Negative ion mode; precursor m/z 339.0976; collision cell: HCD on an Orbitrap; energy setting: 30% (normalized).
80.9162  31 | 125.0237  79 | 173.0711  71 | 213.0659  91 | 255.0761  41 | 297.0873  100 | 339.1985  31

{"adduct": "[M-H]-", "candidate_formulas": "C16H18F2N2O2S (-2.4 ppm), C18H16N2O5 (-3.1 ppm), C9H18FN6O5P (-3.4 ppm); 44 CHNOPSFCl formulas within 5 ppm", "formula": "C18H16N2O5", "fragments": "297.0873 C16H13N2O4-; 213.0659 C12H9N2O2-; 173.0711 C10H9N2O-; 125.0237 C6H5O3-", "groups": "amide; benzene ring; pyridine", "smiles": "Cc1cc(=O)c(OCC(=O)Nc2ccc3c(C)cc(=O)[nH]c3c2)co1"}
